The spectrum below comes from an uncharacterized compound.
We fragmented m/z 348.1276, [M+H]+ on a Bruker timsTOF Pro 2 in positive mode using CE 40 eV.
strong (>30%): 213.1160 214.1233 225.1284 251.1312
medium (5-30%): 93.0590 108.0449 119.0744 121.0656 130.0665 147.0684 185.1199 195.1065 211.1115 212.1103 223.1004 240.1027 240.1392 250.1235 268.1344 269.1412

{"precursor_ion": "C18H22NO4S+", "formula": "C18H21NO4S", "smiles": "Cc1cc(C)cc(Oc2ccc(NC(=O)C(C)S(C)(=O)=O)cc2)c1"}
